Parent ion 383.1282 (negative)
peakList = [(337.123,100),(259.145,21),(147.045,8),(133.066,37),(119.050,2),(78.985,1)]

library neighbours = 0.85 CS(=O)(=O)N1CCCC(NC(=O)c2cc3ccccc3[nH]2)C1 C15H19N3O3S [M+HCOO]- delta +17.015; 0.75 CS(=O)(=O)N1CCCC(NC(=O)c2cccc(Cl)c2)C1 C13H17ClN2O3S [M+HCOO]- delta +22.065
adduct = [M+HCOO]-
neutral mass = 338.1300
candidate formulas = C16H22N2O4S (-0.1 ppm), C11H20ClF5N4 (+1.0 ppm), C15H27ClO4S (-5.5 ppm); 68 CHNOPSFCl formulas within 10 ppm
formula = C16H22N2O4S
fragments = 337.123 C16H21N2O4S-; 259.145 C15H19N2O2-; 147.045 C9H7O2-; 133.066 C9H9O-
smiles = c12ccccc1OCC(C(=O)NC1CCN(S(C)(=O)=O)CC1)C2
instrument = Bruker timsTOF Pro 2
collision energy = stepped 20/40/60 eV
ccs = 188.7
